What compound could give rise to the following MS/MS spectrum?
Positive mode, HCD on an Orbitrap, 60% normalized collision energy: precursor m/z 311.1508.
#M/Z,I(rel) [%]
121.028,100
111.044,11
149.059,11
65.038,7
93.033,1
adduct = [M+H]+
formula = C17H18N4O2
smiles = O=C(Nc1nc2cccnc2n1CC)c1ccc(OCC)cc1
